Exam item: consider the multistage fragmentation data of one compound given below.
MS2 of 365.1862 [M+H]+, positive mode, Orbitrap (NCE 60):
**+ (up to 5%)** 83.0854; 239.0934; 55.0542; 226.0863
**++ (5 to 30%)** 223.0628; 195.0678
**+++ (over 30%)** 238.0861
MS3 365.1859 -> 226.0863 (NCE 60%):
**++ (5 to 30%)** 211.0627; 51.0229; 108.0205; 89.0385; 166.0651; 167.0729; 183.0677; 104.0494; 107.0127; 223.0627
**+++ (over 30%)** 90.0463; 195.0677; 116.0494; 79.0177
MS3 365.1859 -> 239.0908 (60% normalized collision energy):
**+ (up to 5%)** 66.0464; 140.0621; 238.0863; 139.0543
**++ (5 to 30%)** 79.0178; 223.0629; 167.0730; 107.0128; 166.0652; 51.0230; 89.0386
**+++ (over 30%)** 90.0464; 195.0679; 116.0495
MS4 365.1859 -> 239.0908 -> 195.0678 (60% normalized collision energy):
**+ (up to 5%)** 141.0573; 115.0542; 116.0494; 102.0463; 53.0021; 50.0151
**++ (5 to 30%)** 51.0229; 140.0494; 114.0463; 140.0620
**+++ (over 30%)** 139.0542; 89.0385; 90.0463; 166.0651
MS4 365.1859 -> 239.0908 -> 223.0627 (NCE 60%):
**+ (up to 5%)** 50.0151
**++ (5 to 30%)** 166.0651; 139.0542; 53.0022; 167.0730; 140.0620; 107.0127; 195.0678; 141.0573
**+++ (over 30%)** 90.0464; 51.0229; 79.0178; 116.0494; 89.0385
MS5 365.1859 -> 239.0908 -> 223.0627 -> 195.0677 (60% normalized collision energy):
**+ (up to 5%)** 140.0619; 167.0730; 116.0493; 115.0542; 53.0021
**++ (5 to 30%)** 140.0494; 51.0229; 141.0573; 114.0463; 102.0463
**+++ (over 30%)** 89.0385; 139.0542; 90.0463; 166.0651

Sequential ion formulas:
C22H25N2O3+ -(C8H13NO)-> C14H12NO2+
{"formula": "C22H24N2O3", "smiles": "COc1ccc2oc(-c3ccc(CNC(=O)C4CCCCC4)cc3)nc2c1"}
